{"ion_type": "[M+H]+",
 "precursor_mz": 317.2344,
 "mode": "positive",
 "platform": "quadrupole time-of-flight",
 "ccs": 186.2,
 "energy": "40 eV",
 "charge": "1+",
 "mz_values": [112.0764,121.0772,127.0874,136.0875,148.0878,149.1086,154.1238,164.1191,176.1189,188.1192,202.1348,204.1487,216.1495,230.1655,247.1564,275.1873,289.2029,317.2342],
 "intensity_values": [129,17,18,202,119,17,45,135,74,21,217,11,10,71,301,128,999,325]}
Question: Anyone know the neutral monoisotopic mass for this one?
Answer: 316.2263
Question: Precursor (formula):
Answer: C18H29N4O+
Question: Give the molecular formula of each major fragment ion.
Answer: 289.2029 C16H25N4O+, 247.1564 C13H19N4O+, 202.1348 C12H16N3+, 164.1191 C9H14N3+, 136.0875 C7H10N3+
Question: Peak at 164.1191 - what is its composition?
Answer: C9H14N3+
Question: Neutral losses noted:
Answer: C2H4 (ethylene) to 289.2029
Question: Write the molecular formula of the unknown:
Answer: C18H28N4O
Question: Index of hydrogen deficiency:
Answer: 7
Question: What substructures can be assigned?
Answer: tertiary amine, aniline nitrogen, morpholine, pyrrolidine, pyrimidine
Question: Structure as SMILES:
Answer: Cc1cc(N2CC(C)C(N3CCOCC3)C2)nc(C2CCC2)n1
